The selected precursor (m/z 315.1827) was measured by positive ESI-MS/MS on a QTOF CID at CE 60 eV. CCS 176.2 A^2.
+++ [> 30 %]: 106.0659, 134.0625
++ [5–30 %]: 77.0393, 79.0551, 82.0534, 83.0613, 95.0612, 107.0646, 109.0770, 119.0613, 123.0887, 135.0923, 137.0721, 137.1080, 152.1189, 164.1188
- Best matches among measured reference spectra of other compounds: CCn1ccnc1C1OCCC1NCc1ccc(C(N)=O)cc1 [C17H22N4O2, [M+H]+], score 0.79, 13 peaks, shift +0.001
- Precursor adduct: [M+H]+
- Write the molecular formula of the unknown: C17H22N4O2
- Best-matching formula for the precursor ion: C17H23N4O2+
- Product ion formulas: 164.1188 C9H14N3+; 137.1080 C8H13N2+; 134.0625 C8H8NO+; 109.0770 C6H9N2+; 106.0659 C7H8N+; 95.0612 C5H7N2+; 82.0534 C4H6N2+; 77.0393 C6H5+
- Moieties: amide, pyridine, imidazole
- 2D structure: CCn1ccnc1C1OCCC1NC(=O)Cc1ccc(C)nc1
